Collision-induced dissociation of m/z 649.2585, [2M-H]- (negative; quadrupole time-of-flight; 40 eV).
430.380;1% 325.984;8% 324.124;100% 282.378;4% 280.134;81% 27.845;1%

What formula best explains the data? C19H19NO4. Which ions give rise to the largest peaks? 324.124 C19H18NO4-, 280.134 C18H18NO2-. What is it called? 1-[({3'-methoxy-[1,1'-biphenyl]-4-yl}methyl)carbamoyl]cyclopropane-1-carboxylic acid. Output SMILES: c1cc(OC)cc(-c2ccc(CNC(=O)C3(C(=O)O)CC3)cc2)c1.
